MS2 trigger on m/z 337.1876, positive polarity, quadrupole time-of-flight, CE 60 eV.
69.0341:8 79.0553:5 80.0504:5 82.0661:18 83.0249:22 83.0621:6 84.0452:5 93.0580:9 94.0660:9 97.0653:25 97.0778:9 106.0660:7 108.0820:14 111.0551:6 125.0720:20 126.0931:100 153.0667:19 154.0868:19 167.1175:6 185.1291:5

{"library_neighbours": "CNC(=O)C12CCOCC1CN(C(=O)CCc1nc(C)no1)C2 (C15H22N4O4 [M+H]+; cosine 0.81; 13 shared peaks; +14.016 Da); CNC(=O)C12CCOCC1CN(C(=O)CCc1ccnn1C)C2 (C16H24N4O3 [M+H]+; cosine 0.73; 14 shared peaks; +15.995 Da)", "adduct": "[M+H]+", "neutral_mass": "336.1798", "formula": "C16H24N4O4", "fragments": "153.0667 C7H9N2O2+; 126.0931 C7H12NO+; 125.0720 C6H9N2O+; 97.0653 C6H9O+; 83.0249 C3H3N2O+", "smiles": "O1CCC2(C(=O)NC)CN(C(=O)CCCc3nc(C)no3)CC2C1"}
